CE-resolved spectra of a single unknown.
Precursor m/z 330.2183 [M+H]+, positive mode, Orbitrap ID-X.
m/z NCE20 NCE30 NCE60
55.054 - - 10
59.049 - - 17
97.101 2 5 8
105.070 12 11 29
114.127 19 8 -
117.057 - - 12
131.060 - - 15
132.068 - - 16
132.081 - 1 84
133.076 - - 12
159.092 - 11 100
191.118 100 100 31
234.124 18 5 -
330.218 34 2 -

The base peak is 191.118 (C11H15N2O+) when the collision energy is low and 159.092 (C10H11N2+) when it is high.
Determine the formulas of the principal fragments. 234.124 C12H16N3O2+, 191.118 C11H15N2O+, 159.092 C10H11N2+, 133.076 C8H9N2+, 132.081 C9H10N+, 132.068 C8H8N2+, 131.060 C8H7N2+, 117.057 C8H7N+. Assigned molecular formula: C19H27N3O2. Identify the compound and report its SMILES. COCCn1cc(NC(=O)NC2CCCCC2C)c2ccccc21.
